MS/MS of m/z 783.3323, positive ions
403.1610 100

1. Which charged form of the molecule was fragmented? [2M+Na]+
2. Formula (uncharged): C20H23F3N2O2
3. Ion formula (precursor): C40H46F6N4NaO4+
4. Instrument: Bruker timsTOF Pro 2
5. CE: 20/40/60 eV combined
6. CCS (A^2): 261.4
